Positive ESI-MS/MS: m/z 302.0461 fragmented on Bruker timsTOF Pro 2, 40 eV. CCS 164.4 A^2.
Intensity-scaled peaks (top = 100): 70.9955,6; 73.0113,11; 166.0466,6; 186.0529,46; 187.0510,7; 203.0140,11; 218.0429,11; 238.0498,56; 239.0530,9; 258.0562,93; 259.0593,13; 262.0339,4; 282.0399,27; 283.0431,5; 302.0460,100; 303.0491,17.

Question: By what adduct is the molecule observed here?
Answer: [M+H]+
Question: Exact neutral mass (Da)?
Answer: 301.0384
Question: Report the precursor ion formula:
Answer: C13H11F3NO2S+
Question: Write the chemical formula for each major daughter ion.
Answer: 282.0399 C13H10F2NO2S+; 262.0339 C13H9FNO2S+; 258.0562 C12H11F3NS+; 238.0498 C12H10F2NS+
Question: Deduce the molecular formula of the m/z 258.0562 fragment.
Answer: C12H11F3NS+
Question: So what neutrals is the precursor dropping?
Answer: FH (hydrogen fluoride) to 282.0399, CO2 (carbon dioxide) to 258.0562
Question: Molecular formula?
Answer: C13H10F3NO2S
Question: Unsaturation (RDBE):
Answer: 8
Question: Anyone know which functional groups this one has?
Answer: carboxylic acid; benzene ring; thiazole; trifluoromethyl
Question: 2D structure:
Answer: Cc1ccc(-c2nc(C)c(C(=O)O)s2)cc1C(F)(F)F
Question: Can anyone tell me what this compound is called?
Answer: 4-methyl-2-[4-methyl-3-(trifluoromethyl)phenyl]-1,3-thiazole-5-carboxylic acid
